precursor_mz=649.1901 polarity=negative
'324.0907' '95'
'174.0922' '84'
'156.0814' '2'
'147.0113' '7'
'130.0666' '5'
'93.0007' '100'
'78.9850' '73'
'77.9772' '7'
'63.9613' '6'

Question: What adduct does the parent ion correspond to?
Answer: [2M-H]-
Question: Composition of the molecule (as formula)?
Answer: C15H19NO5S
Question: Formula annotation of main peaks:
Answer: 324.0907 C15H18NO5S-; 174.0922 C11H12NO-; 93.0007 C2H5O2S-
Question: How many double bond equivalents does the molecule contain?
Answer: 7
Question: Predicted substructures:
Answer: carboxylic acid; amide; sulfone; benzene ring
Question: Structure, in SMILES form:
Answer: CS(=O)(=O)CCCC(=O)N1CCc2c(cccc2C(=O)O)C1
Question: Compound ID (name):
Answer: 2-(4-methanesulfonylbutanoyl)-1,2,3,4-tetrahydroisoquinoline-5-carboxylic acid
Question: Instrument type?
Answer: Bruker timsTOF Pro 2
Question: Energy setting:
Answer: 60 eV
Question: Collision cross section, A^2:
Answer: 236.2
